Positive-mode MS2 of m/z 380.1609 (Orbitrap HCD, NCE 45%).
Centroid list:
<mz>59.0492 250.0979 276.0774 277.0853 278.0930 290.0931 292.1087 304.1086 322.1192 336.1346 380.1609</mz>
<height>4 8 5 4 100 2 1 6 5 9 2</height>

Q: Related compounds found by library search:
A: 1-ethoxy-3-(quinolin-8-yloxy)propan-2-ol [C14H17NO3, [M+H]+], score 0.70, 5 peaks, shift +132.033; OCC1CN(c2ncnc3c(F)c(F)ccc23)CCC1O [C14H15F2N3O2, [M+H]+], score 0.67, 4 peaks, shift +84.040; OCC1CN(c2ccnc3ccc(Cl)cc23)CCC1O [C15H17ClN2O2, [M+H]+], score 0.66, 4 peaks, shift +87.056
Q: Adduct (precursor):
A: [M+H]+
Q: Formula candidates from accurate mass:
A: C21H21N3O4 (+1.1 ppm), C15H27Cl2N5O2 (-1.5 ppm), C17H28F2NO2PS (-2.7 ppm); 44 CHNOPSFCl formulas within 5 ppm
Q: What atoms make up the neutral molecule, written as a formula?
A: C21H21N3O4
Q: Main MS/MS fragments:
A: 336.1346 C19H18N3O3+, 322.1192 C18H16N3O3+, 304.1086 C18H14N3O2+, 278.0930 C16H12N3O2+, 250.0979 C15H12N3O+
Q: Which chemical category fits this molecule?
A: Benzodiazines
Q: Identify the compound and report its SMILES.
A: C#Cc1cccc(Nc2ncnc3cc(OCCOC)c(OCCO)cc23)c1
